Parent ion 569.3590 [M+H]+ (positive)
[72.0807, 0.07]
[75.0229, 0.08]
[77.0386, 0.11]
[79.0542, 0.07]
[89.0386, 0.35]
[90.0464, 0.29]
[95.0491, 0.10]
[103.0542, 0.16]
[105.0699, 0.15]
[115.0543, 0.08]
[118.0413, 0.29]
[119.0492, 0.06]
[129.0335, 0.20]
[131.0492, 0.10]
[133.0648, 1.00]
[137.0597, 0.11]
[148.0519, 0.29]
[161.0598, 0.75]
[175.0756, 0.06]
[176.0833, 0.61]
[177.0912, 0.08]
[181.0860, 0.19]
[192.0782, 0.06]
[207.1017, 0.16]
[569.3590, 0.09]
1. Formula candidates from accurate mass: C26H48N8O4S (-0.4 ppm), C33H48N2O6 (+0.9 ppm), C29H52F4N2S2 (+1.6 ppm), C29H54ClFO7 (-4.4 ppm), C25H50ClF5N4O2 (-4.4 ppm); 92 CHNOPSFCl formulas within 5 ppm
2. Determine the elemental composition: C33H48N2O6
3. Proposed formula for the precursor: C33H49N2O6+
4. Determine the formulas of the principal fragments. 176.0833 C11H12O2+, 161.0598 C10H9O2+, 148.0519 C9H8O2+, 133.0648 C9H9O+, 129.0335 C9H5O+, 118.0413 C8H6O+, 90.0464 C7H6+, 89.0386 C7H5+
5. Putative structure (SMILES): COc1cc(C=CCCCN2CCCN(CCCC=Cc3cc(OC)c(OC)c(OC)c3)CC2)cc(OC)c1OC
6. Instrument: Orbitrap ID-X, MSn scans merged into one pseudo-MS2
7. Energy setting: merged NCE 15/20/40/45/60
